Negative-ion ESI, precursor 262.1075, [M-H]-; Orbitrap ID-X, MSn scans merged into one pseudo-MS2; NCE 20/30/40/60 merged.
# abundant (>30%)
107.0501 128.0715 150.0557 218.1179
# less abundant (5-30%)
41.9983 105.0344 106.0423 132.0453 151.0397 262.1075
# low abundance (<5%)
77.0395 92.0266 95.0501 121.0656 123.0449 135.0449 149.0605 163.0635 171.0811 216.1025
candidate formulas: C15H18FNS (+1.4 ppm), C7H14FN7O3 (+2.1 ppm), C5H16F3N7S (+3.0 ppm), C14H17NO4 (-3.7 ppm); 8 CHNOPSFCl formulas within 5 ppm
formula: C14H17NO4
name: 1-(2-hydroxy-5-methylbenzoyl)piperidine-4-carboxylic acid
smiles: Cc1ccc(O)c(C(=O)N2CCC(C(=O)O)CC2)c1
